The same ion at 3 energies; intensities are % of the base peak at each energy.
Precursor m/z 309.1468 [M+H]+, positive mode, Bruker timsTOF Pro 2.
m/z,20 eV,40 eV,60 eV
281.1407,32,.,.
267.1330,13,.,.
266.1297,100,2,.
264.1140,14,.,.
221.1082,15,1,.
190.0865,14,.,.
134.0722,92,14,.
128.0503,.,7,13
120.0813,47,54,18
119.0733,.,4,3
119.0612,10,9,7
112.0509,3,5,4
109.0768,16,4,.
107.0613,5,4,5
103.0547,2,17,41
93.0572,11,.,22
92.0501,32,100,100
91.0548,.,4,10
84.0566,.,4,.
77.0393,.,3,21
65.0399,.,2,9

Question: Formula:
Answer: C16H16N6O
Question: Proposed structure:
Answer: O=C(NCc1ccccn1)C(Cc1ccccc1)n1cnnn1
